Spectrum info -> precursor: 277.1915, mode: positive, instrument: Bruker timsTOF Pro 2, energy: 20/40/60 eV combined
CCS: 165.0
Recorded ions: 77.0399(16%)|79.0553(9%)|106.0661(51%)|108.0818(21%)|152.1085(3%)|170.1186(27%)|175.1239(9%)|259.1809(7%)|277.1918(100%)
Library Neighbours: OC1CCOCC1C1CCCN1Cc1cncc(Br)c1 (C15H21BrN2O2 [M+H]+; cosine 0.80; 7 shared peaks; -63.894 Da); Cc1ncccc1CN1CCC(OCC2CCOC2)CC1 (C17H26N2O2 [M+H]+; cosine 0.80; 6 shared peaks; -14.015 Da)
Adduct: [M+H]+
Formula: C16H24N2O2
Name: 3-{1-[(5-methylpyridin-3-yl)methyl]pyrrolidin-2-yl}oxan-4-ol
Smiles: Cc1cncc(CN2CCCC2C2COCCC2O)c1
